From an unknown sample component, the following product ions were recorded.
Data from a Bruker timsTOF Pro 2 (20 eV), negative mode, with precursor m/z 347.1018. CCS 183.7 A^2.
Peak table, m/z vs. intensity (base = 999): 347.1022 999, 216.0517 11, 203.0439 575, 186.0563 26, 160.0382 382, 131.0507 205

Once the [M-H]- adduct is accounted for, M = 347.1018 + 1.0073 = 348.1091 Da.
Taking C18H15F3N2O2 from the 99 candidates at 10 ppm (+1.5 ppm error, RDBE 11).
My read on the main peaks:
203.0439 C8H6F3N2O-, loss of C10H8O
160.0382 C7H5F3N-, loss of C11H9NO2
131.0507 C9H7O-, loss of C9H7F3N2O
Assigned: N-[2-(1-benzofuran-2-yl)ethyl]-2-methyl-6-(trifluoromethyl)pyridine-3-carboxamide / C18H15F3N2O2 / Cc1nc(C(F)(F)F)ccc1C(=O)NCCc1cc2ccccc2o1
